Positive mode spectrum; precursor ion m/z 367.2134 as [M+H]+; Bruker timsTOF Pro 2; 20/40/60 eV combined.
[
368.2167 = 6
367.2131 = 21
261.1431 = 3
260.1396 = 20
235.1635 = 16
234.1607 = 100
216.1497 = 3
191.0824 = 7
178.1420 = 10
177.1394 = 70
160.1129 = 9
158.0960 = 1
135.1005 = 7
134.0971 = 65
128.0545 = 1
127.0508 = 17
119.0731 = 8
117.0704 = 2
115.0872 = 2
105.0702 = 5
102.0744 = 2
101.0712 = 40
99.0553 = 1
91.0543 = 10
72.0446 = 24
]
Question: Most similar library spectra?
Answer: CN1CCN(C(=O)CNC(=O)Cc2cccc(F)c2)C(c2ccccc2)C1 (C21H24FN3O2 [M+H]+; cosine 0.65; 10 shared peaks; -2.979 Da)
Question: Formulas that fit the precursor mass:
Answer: C14H26N10S (-0.4 ppm), C21H26N4O2 (+1.5 ppm), C19H25F3N4 (+8.2 ppm), C26H26N2 (-9.5 ppm); 42 CHNOPSFCl formulas within 10 ppm
Question: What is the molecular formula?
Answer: C21H26N4O2
Question: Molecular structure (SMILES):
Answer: CN1CCN(C(=O)CNC(=O)NCc2ccccc2)C(c2ccccc2)C1
